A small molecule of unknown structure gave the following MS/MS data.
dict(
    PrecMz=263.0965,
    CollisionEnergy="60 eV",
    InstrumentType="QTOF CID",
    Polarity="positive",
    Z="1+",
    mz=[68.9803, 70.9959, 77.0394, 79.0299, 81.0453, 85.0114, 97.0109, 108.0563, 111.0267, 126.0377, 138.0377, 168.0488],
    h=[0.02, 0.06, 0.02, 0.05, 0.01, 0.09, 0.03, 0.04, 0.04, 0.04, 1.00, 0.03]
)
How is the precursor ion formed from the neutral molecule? [M+H]+. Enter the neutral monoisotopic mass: 262.0888. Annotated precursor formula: C12H15N4OS+. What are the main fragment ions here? 138.0377 C7H8NS+; 126.0377 C6H8NS+; 108.0563 C5H6N3+; 79.0299 C4H3N2+. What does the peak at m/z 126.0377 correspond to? C6H8NS+. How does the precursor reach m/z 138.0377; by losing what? C5H7N3O. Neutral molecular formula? C12H14N4OS. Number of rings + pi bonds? 8. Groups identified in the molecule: aniline nitrogen; thiazole. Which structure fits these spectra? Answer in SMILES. c1cnc(NCCc2nc3c(s2)COCC3)cn1.
